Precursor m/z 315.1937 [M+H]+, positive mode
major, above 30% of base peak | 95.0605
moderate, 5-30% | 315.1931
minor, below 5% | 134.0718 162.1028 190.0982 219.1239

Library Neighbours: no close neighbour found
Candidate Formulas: C16H22N6O (+2.9 ppm), C10H24F2N6O3 (-4.4 ppm), C16H30N2S2 (+4.4 ppm), C11H28FN4O3P (-6.0 ppm), C15H26N2O5 (+7.2 ppm); 23 CHNOPSFCl formulas within 10 ppm
Formula: C16H22N6O
Smiles: CN(Cc1cnn(C)c1)C(=O)C1CCCN(c2cnccn2)C1
Name: N-methyl-N-[(1-methyl-1H-pyrazol-4-yl)methyl]-1-(pyrazin-2-yl)piperidine-3-carboxamide
Instrument: Bruker timsTOF Pro 2
Collision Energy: 20/40/60 eV combined
Ccs: 176.3
